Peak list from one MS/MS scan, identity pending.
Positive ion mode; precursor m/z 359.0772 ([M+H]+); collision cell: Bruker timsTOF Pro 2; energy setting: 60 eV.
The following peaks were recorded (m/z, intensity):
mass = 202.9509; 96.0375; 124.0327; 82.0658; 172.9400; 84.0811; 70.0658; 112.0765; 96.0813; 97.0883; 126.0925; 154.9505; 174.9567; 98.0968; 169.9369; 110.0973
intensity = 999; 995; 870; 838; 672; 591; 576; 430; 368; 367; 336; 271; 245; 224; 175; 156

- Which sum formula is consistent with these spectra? C15H20BrFN2O2
- Structure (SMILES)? CNCC1CCCN(C(=O)COc2ccc(Br)cc2F)C1
